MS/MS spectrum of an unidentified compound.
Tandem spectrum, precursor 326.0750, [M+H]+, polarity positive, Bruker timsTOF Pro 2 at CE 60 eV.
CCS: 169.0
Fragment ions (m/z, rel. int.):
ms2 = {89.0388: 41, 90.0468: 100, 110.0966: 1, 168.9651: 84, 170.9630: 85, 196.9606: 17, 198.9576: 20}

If [M+H]+ is correct, the neutral compound is 326.0750 - 1.0073 = 325.0677 Da.
The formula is C15H20BrNO2 (-0.1 ppm, RDBE 6).
Consistent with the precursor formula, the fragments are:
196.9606 C8H6BrO+, loss of C7H15NO
168.9651 C7H6Br+, loss of C8H15NO2
90.0468 C7H6+, loss of C8H15BrNO2
89.0388 C7H5+, loss of C8H16BrNO2
What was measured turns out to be c1c(C)cc(Br)cc1C(=O)N1CC(CO)CCC1C, i.e. C15H20BrNO2.
Isomeric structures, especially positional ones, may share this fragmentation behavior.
